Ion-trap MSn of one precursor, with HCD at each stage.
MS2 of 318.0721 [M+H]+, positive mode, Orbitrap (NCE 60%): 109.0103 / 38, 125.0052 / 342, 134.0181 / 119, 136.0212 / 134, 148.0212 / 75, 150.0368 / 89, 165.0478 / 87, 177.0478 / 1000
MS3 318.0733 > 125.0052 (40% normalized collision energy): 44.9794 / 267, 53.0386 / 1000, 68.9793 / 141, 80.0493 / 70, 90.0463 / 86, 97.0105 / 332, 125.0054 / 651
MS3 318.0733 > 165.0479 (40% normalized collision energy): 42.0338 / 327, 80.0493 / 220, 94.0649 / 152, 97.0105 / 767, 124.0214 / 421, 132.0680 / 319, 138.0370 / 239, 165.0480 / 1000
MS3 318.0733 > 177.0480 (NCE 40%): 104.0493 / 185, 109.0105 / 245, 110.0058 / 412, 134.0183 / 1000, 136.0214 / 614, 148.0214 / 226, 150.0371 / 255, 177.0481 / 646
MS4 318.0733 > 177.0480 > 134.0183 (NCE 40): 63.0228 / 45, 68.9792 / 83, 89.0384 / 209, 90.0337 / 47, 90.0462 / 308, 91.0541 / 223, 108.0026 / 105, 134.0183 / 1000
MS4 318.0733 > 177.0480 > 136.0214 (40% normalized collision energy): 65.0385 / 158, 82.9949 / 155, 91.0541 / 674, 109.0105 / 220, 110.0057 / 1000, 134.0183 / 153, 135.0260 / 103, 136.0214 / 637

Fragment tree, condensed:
C15H16N3OS2+ -(C9H11N3S)-> C6H5OS+
C15H16N3OS2+ -(C7H7NOS)-> C8H9N2S+
C15H16N3OS2+ -(C6H7NOS)-> C9H9N2S+ -(CH3N2)-> C8H6S+
C15H16N3OS2+ -(C6H7NOS)-> C9H9N2S+ -(C2H3N)-> C7H6NS+
1. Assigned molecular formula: C15H15N3OS2
2. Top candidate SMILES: Cc1csc(C(=O)NCc2cc(-c3cccs3)nn2C)c1
